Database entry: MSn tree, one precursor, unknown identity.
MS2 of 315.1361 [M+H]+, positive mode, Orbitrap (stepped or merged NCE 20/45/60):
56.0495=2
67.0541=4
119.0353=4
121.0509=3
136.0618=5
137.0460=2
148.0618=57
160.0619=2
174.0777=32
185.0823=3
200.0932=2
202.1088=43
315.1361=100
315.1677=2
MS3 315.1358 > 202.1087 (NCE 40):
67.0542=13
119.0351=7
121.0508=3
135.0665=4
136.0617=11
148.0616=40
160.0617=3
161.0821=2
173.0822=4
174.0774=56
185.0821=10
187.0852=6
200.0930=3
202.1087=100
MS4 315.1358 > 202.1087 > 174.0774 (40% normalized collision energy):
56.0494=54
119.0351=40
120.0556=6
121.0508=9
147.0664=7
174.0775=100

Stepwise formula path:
C15H16FN6O+ -(C5H4FNO)-> C10H12N5+ -(C2H4)-> C8H8N5+
- Suggest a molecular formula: C15H15FN6O
- Deduced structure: Fc1ccc(OCC2CCN(c3ncnc4nc[nH]c34)C2)nc1
